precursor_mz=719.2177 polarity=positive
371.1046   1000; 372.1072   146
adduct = [2M+Na]+
formula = C17H20N2O4S
instrument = Bruker timsTOF Pro 2
collision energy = 40 eV
ccs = 252.6
